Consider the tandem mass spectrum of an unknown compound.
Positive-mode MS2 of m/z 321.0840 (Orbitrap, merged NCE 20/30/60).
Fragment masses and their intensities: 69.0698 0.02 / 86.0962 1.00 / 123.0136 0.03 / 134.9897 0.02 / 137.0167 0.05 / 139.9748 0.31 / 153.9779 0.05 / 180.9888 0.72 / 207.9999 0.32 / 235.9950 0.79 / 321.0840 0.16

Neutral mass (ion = [M+H]+): 321.0840 - 1.0073 = 320.0767 Da.
Of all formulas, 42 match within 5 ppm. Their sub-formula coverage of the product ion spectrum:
C10H13FN4O7 -0.3 ppm, 97%
C8H15F3N4O4S +0.4 ppm, 88%
C14H16N4OS2 +0.5 ppm, 100%
C7H13F4N6O2P -2.0 ppm, 87%
m/z 123.0136 fits C14H16N4OS2 (as C6H5NS+) and rules out C10H13FN4O7.
The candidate C14H16N4OS2 wins on explained fragment intensity; error +0.5 ppm, RDBE 9.
Main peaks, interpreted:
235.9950 C9H6N3OS2+, loss of piperidine (C5H11N)
207.9999 C8H6N3S2+, loss of C6H11NO
86.0962 C5H12N+, loss of C9H5N3OS2
Final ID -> c1cc(C(c2sc3ncnn3c2O)N2CCCCC2)cs1 | C14H16N4OS2
